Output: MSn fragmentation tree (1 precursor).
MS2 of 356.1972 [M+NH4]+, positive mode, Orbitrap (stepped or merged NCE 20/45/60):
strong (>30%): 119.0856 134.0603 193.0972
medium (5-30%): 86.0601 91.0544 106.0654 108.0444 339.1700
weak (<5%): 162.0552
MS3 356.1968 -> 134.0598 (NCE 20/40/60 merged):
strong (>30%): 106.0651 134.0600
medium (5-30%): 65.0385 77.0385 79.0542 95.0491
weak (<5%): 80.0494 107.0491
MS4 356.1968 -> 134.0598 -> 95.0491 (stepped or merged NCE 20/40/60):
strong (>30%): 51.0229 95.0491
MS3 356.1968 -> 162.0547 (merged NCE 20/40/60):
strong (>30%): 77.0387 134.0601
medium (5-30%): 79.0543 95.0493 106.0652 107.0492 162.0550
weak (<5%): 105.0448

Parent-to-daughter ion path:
C20H26N3O3+ -(C12H18N2O2)-> C8H8NO+ -(C2HN)-> C6H7O+
C20H26N3O3+ -(C11H18N2O)-> C9H8NO2+
Q: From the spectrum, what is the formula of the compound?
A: C20H22N2O3
Q: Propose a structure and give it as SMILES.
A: CNC(=O)C1CN(C(=O)Cc2cc(C)ccc2C)c2ccccc2O1
